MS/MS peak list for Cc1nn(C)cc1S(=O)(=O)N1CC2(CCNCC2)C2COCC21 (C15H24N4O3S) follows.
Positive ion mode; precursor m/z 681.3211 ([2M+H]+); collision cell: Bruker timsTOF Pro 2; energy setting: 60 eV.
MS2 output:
341.1645 [1.00] 159.0222 [0.04] 108.0814 [0.03] 181.1321 [0.02]
CCS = 262.6
